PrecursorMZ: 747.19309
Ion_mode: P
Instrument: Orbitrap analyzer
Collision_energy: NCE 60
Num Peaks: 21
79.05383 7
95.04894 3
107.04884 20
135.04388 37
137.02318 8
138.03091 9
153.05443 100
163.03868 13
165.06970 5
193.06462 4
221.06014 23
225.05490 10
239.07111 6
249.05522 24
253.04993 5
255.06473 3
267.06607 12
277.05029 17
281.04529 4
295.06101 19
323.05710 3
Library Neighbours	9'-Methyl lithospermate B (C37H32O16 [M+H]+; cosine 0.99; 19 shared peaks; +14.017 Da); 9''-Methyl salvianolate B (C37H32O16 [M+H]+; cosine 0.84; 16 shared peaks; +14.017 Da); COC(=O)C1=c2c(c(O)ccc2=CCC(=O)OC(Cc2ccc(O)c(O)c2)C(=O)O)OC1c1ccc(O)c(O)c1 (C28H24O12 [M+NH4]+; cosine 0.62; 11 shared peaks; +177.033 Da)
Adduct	[M+H]+
Formula	C38H34O16
Fragments	295.06101 C17H11O5+; 277.05029 C17H9O4+; 249.05522 C16H9O3+; 221.06014 C15H9O2+; 163.03868 C9H7O3+; 153.05443 C8H9O3+; 135.04388 C8H7O2+; 107.04884 C7H7O+
Diagnostic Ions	163.03868 = caffeoyl acylium; 107.04884 = hydroxybenzyl
Np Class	Shikimates and Phenylpropanoids > Lignans
Smiles	COC(=O)C(Cc1ccc(O)c(O)c1)OC(=O)C=Cc1ccc(O)c2c1C(C(=O)OC(Cc1ccc(O)c(O)c1)C(=O)OC)C(c1ccc(O)c(O)c1)O2
Name	Dimethyl lithospermate B
Reported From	Salvia przewalskii, Cynoglossum stylosum
